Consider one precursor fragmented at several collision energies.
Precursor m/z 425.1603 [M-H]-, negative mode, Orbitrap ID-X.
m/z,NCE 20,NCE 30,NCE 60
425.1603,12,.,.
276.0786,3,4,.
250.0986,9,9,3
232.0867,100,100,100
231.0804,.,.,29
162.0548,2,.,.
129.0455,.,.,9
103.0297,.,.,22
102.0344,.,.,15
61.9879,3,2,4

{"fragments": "102.0344 C7H4N-", "formula": "C25H22N4O3", "smiles": "COc1cc(CNC(=O)c2cnc(-c3ccccc3)nc2-c2ccncc2)cc(OC)c1"}
